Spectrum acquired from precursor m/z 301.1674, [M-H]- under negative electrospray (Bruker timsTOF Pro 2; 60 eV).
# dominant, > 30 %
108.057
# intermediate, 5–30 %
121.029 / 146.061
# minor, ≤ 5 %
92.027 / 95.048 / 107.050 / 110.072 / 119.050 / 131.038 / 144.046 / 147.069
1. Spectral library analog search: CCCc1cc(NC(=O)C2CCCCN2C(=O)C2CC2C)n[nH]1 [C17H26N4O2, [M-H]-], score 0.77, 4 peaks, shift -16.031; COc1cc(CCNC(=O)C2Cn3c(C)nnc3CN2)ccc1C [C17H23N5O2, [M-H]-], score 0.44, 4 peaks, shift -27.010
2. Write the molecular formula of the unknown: C16H22N4O2
3. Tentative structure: COc1cccc(C2CN(C(C)c3nc(C)n[nH]3)CCO2)c1
